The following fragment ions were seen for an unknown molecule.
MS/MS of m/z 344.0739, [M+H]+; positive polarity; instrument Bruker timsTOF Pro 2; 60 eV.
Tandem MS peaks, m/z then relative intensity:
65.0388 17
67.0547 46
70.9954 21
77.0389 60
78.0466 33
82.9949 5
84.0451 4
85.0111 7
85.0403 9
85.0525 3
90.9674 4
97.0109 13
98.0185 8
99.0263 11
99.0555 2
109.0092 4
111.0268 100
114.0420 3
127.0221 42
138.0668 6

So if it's [M+H]+, the molecule itself is 344.0739 - 1.0073 = 343.0666 Da.
formula_candidates=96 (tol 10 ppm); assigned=C13H17N3O4S2; error=+1.7 ppm; rdbe=7
Assign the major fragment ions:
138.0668 C6H8N3O+, loss of C7H10O3S2
111.0268 C6H7S+, loss of C7H11N3O4S
109.0092 C6H5S+, loss of C7H13N3O4S
99.0263 C5H7S+, loss of C8H11N3O4S
98.0185 C5H6S+, loss of C8H12N3O4S
97.0109 C5H5S+, loss of C8H13N3O4S
85.0403 C3H5N2O+, loss of C10H13NO3S2
84.0451 C4H6NO+, loss of C9H12N2O3S2
Confirmed: Cc1nnc(C2CN(S(=O)(=O)c3cc(C)sc3C)CCO2)o1 (C13H17N3O4S2).
